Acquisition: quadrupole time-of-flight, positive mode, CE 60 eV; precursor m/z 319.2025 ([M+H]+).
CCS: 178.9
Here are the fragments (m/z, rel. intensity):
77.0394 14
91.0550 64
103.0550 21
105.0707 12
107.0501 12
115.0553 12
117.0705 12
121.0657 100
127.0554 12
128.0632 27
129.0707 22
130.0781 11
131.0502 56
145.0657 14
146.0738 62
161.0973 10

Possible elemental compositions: C18H26N2O3 (+2.8 ppm), C12H27N6O2P (+6.0 ppm), C18H29ClF2 (+8.3 ppm), C13H24F2N6O (-8.6 ppm); 18 CHNOPSFCl formulas within 10 ppm. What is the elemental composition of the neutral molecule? C18H26N2O3. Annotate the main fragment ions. 146.0738 C10H10O+, 121.0657 C8H9O+, 91.0550 C7H7+. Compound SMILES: c1cc(C(NC(=O)NCC2CCCOC2)C2CC2)ccc1OC.
